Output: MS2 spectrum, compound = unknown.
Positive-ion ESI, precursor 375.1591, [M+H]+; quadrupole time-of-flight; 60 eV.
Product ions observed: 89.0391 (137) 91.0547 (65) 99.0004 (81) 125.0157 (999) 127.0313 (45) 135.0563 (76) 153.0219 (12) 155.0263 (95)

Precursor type [M+H]+; M(neutral) = 375.1591 - 1.0073 = 374.1518 Da.
Accurate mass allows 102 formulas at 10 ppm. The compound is C19H23ClN4O2 (+2.3 ppm, 10 rings plus double bonds).
Fragment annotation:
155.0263 C8H8ClO+, loss of C11H16N4O
125.0157 C7H6Cl+, loss of C12H18N4O2; chlorobenzyl
99.0004 C5H4Cl+, loss of C14H20N4O2
91.0547 C7H7+, loss of C12H17ClN4O2; benzyl/tropylium
89.0391 C7H5+, loss of C12H19ClN4O2
Substructures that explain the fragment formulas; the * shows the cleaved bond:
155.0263 *Cc1cc(Cl)ccc1OC
125.0157 *Cc1cc(Cl)ccc1*
Compound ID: 1-[(5-chloro-2-methoxyphenyl)methyl]-4-{1H,4H,5H,6H-cyclopenta[c]pyrazole-3-carbonyl}piperazine; molecular formula C19H23ClN4O2; SMILES COc1ccc(Cl)cc1CN1CCN(C(=O)c2n[nH]c3c2CCC3)CC1
